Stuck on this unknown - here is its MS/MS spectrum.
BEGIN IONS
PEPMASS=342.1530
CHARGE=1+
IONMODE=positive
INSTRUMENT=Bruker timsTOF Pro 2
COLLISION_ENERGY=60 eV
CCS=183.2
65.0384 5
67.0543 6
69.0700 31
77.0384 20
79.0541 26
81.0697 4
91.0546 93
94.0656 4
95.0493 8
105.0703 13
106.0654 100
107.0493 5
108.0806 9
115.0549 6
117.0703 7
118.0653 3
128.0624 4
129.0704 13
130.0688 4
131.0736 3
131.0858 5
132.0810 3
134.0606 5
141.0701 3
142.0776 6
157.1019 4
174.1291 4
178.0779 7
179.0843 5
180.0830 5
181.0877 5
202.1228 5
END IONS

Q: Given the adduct [M+H]+, what is the neutral mass? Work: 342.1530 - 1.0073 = 341.1457 Da.
Mass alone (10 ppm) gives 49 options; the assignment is C20H23NO2S, error +2.3 ppm, RDBE 10.
How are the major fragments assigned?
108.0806 C7H10N+, loss of C13H14O2S
106.0654 C7H8N+, loss of C13H16O2S
95.0493 C6H7O+, loss of C14H17NOS
91.0546 C7H7+, loss of C13H17NO2S; benzyl/tropylium
79.0541 C6H7+, loss of C14H17NO2S
77.0384 C6H5+, loss of C14H19NO2S; phenyl
69.0700 C5H9+, loss of C15H15NO2S
Matched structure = N-[3-(phenylmethanesulfinylmethyl)phenyl]cyclopentanecarboxamide, C20H23NO2S, O=C(Nc1cccc(CS(=O)Cc2ccccc2)c1)C1CCCC1
